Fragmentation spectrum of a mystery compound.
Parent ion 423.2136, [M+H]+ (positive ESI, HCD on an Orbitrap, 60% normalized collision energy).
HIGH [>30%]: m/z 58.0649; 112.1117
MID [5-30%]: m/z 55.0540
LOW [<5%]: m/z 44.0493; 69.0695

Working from [M+H]+: M = 423.2136 - 1.0073 = 422.2063 Da.
Formula: C22H26N6O3, -0.7 ppm, RDBE 13 (one of 62 candidates at 5 ppm).
Given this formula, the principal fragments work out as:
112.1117 C7H14N+, loss of C15H13N5O3
58.0649 C3H8N+, loss of C19H19N5O3
55.0540 C4H7+, loss of C18H20N6O3
44.0493 C2H6N+, loss of C20H21N5O3
With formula C22H26N6O3, the structure that explains the spectrum is O=C(CN1CCCCCC1)Nc1ccc(NC(=O)Cn2nc3ccccn3c2=O)cc1.
